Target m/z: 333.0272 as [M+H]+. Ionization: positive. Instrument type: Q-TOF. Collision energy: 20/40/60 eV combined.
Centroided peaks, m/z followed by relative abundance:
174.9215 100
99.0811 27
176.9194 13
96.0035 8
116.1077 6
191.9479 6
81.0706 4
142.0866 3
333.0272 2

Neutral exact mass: 332.0194. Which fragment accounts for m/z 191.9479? C5H7BrNS+. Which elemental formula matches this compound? C12H17BrN2O2S. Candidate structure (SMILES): c1(CNC(=O)NCC2CCOCC2)cc(Br)cs1.
